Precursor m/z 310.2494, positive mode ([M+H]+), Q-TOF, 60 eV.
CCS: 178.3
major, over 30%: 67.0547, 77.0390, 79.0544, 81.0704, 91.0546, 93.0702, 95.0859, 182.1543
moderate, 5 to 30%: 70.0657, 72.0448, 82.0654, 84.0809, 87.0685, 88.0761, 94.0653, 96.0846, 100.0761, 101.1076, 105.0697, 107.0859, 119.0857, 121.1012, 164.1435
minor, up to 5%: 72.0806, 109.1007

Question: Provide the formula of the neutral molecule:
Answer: C17H31N3O2
Question: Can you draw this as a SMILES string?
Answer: C(C(=O)N1CCN(C)CC1)N(C)CC1CCC2(CCCC2)O1
Question: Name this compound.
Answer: 2-[methyl({1-oxaspiro[4.4]nonan-2-yl}methyl)amino]-1-(4-methylpiperazin-1-yl)ethan-1-one
